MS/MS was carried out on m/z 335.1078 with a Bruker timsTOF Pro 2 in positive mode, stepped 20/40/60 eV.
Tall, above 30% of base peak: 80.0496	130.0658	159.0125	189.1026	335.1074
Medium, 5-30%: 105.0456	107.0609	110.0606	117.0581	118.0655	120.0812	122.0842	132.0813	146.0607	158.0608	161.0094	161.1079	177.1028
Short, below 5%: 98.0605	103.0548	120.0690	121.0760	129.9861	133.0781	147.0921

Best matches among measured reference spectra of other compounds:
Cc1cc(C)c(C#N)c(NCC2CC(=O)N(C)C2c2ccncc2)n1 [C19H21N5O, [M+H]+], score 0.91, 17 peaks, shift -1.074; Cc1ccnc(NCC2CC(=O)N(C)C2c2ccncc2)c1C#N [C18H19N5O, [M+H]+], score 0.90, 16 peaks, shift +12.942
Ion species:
[M+H]+
Which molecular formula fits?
C16H16ClFN4O
Identify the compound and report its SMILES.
c1c(Cl)cnc(NCC2CC(=O)N(C)C2c2ccncc2)c1F
